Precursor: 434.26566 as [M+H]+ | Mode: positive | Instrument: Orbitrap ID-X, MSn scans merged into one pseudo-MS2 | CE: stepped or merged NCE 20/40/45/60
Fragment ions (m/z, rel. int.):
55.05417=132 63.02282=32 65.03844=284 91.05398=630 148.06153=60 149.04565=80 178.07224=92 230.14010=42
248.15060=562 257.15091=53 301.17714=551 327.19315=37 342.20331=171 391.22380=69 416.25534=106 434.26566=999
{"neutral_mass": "433.2590", "candidate_formulas": "C16H35N9O3S (+0.1 ppm), C14H37F2N9S2 (+0.6 ppm), C24H31N7O (-1.4 ppm), C16H38ClF2N7S (+4.1 ppm), C24H36FN3OS (+4.8 ppm); 34 CHNOPSFCl formulas within 5 ppm", "formula": "C24H31N7O", "fragments": "416.25534 C24H30N7+; 391.22380 C22H27N6O+; 342.20331 C17H24N7O+; 301.17714 C15H21N6O+; 148.06153 C6H6N5+; 91.05398 C7H7+; 65.03844 C5H5+; 55.05417 C4H7+", "neutral_losses": "H2O (water) to 416.25534, C7H8 (toluene) to 342.20331", "diagnostic_ions": "91.05398 = benzyl/tropylium", "smiles": "CC1CCN(c2nc(C(=O)N3CCN(Cc4ccccc4)CC3)nc3c2cnn3C)CC1"}
